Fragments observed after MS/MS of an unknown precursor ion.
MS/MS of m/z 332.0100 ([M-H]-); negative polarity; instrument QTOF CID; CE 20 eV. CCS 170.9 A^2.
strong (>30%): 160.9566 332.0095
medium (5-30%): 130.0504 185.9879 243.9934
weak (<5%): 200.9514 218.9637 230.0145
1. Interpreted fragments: 243.9934 C10H8Cl2NO2-; 185.9879 C8H6Cl2N-; 160.9566 C6H3Cl2O-; 130.0504 C5H8NO3-
2. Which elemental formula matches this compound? C13H13Cl2NO5
3. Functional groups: carboxylic acid; amide; benzene ring; morpholine; aryl chloride
4. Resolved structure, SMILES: O=C(O)C1CN(C(=O)COc2ccc(Cl)c(Cl)c2)CCO1
